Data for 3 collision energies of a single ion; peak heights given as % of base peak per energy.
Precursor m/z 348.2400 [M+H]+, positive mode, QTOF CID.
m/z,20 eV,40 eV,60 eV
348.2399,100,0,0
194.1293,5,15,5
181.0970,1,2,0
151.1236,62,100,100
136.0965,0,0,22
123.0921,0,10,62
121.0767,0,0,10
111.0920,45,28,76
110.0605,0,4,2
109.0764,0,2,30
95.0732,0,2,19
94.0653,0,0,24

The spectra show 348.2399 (C18H30N5O2+) as the strongest signal at low energy, with 151.1236 (C9H15N2+) taking its place at high energy.
{"fragments": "194.1293 C10H16N3O+; 151.1236 C9H15N2+; 123.0921 C7H11N2+; 121.0767 C7H9N2+; 111.0920 C6H11N2+; 109.0764 C6H9N2+; 95.0732 C6H9N+; 94.0653 C6H8N+", "formula": "C18H29N5O2", "name": "3-[(3,5-diethyl-1,2-oxazol-4-yl)methyl]-1-[1-(1,3,5-trimethyl-1H-pyrazol-4-yl)propyl]urea", "smiles": "CCc1noc(CC)c1CNC(=O)NC(CC)c1c(C)nn(C)c1C"}
